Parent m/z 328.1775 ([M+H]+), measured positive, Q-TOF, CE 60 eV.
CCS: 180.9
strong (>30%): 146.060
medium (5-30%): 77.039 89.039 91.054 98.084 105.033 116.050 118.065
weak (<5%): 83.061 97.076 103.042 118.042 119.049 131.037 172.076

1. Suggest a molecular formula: C17H21N5O2
2. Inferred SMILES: COc1cc(CN2CCN(C)C(c3nc(C)no3)C2)ccc1C#N
